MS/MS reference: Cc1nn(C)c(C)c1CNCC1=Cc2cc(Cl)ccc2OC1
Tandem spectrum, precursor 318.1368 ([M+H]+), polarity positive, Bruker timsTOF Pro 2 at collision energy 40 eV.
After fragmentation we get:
+++ 30-100%	123.092
++ 5-30%	96.080, 111.092, 179.026
+ 0-5%	82.065, 94.065, 95.072, 108.068
